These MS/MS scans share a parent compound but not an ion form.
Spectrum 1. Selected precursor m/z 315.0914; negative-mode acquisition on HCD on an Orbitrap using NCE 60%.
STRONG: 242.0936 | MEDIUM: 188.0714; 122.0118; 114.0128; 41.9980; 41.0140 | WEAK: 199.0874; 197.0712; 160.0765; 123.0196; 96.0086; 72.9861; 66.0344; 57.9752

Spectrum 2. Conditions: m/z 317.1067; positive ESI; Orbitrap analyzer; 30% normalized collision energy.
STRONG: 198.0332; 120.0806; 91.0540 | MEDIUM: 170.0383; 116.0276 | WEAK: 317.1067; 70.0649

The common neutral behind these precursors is 316.0987 from 315.0914 as [M-H]-; 316.0994 from 317.1067 as [M+H]+.
formula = C15H16N4O2S
fragments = from the [M-H]- precursor, 188.0714 C11H10NO2-; 123.0196 C5H3N2O2-; 114.0128 C3H4N3S-; 96.0086 C4H2NO2-; 41.9980 CNO-
smiles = Cc1nnc(NC(=O)C2CC(=O)N(Cc3ccccc3)C2)s1
name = 1-benzyl-N-(5-methyl-1,3,4-thiadiazol-2-yl)-5-oxo-3-pyrrolidinecarboxamide
